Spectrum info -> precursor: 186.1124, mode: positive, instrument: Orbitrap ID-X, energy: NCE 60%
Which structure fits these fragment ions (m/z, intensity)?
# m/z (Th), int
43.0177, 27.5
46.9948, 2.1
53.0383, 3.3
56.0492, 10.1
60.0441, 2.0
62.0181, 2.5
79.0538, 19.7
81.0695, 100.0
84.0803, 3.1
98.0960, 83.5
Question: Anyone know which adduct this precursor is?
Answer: [M+H]+
Question: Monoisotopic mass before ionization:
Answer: 185.1052
Question: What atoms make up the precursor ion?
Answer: C9H16NO3+
Question: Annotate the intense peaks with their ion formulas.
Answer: 98.0960 C6H12N+, 81.0695 C6H9+, 79.0538 C6H7+, 56.0492 C3H6N+, 43.0177 C2H3O+
Question: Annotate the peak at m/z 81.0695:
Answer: C6H9+
Question: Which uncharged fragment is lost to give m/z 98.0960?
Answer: C3H4O3
Question: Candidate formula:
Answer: C9H15NO3
Question: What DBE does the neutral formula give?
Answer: 3
Question: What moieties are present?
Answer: carboxylic acid; amide
Question: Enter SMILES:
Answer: CC(=O)NC(C(=O)O)C1CCCC1
Question: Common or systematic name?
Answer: 2-acetamido-2-cyclopentylacetic acid
